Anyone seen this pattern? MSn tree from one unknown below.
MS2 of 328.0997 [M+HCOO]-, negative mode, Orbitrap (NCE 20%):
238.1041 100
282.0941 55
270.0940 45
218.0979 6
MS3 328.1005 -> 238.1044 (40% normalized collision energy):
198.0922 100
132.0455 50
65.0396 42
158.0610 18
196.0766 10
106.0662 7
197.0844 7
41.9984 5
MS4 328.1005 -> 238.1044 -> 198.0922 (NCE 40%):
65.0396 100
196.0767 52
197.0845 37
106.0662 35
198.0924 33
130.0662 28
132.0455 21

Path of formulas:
C15H16F2NO5- -(C2H2O4)-> C13H14F2NO- -(F2H2)-> C13H12NO-
1. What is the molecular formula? C14H15F2NO3
2. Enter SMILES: C1CC1(C(=O)Nc1cccc(CC(=O)O)c1)C(C)(F)F
